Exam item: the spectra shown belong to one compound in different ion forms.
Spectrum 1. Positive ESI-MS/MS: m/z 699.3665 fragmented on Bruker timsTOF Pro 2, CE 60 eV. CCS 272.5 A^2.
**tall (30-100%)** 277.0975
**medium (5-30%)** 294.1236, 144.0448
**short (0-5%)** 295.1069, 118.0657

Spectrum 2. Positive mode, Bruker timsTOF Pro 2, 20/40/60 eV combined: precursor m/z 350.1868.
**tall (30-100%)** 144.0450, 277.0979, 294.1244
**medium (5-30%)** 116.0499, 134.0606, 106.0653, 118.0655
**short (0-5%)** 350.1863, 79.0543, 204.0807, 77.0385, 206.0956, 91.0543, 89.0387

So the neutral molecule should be 349.1796 from 699.3665 as [2M+H]+; 349.1795 from 350.1868 as [M+H]+.
1. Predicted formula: C21H23N3O2
2. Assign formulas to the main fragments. from the [M+H]+ precursor, 294.1244 C17H16N3O2+, 277.0979 C17H13N2O2+, 144.0450 C9H6NO+, 134.0606 C8H8NO+, 116.0499 C8H6N+
3. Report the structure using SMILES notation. CC(C)(C)NC(=O)c1cccc(CNC(=O)c2ccc3[nH]ccc3c2)c1
